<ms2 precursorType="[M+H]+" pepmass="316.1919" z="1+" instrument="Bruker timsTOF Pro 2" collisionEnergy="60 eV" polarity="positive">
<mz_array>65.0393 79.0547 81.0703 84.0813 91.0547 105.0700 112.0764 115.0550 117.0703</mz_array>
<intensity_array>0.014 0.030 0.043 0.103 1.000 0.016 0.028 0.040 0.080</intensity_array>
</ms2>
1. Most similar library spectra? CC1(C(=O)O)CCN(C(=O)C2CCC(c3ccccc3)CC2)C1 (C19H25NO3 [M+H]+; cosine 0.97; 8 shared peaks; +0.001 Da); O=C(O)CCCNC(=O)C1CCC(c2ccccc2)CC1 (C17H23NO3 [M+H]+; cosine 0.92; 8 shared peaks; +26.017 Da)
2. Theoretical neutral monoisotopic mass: 315.1834
3. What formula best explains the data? C19H25NO3
4. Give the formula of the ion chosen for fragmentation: C19H26NO3+
5. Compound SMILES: O=C(O)C1CCCN(C(=O)C2CCC(c3ccccc3)CC2)C1
